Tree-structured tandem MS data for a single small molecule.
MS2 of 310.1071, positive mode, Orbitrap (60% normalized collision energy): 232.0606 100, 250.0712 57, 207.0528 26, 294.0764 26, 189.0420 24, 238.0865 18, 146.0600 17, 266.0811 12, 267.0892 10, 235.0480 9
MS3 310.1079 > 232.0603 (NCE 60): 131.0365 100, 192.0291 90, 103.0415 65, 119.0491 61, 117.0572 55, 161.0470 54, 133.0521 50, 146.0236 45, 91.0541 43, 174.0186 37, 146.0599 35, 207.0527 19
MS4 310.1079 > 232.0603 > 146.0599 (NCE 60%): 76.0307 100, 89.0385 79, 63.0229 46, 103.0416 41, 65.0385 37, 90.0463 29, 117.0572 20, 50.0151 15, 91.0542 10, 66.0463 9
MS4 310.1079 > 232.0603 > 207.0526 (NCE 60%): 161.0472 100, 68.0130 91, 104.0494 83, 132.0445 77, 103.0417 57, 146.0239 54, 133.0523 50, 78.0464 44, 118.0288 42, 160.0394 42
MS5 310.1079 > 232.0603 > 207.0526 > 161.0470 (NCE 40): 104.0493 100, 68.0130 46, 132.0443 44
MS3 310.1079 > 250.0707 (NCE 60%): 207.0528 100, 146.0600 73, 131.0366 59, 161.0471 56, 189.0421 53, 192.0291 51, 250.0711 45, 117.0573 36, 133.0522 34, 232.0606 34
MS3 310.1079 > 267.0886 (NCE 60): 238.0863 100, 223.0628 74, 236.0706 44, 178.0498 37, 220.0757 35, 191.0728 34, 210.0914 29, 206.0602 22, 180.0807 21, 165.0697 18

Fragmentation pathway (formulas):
C18H16NO4+ -(C6H6)-> C12H10NO4+ -(C3H2O3)-> C9H8NO+
C18H16NO4+ -(C6H6)-> C12H10NO4+ -(C2H)-> C10H9NO4+ -(CH2O2)-> C9H7NO2+
C18H16NO4+ -(C2H3O)-> C16H13NO3+
Question: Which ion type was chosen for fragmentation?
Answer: [M+H]+
Question: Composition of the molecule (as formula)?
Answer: C18H15NO4
Question: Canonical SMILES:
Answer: COc1cc(OC)c2c(=O)c(C(=O)c3ccccc3)c[nH]c2c1
